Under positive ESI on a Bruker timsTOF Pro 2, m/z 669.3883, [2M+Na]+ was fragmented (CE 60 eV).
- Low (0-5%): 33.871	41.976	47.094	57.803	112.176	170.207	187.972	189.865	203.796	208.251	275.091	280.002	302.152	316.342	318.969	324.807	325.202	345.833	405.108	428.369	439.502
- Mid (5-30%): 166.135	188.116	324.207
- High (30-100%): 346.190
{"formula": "C20H25N3O", "smiles": "CC1C(C(=O)NC(c2ncccn2)C(C)(C)C)C1c1ccccc1"}
